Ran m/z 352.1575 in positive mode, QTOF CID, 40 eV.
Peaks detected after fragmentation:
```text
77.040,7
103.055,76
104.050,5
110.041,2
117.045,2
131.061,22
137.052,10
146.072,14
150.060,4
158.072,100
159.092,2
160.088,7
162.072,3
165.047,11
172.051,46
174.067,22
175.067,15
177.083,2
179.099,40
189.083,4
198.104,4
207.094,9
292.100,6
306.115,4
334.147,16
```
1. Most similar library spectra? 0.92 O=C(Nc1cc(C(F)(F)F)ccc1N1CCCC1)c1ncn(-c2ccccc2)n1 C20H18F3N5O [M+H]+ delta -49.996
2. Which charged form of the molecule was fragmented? [M+H]+
3. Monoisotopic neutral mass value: 351.1495
4. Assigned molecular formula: C19H18FN5O
5. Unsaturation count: 13
6. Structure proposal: O=C(Nc1c(F)cccc1N1CCCC1)c1ncn(-c2ccccc2)n1
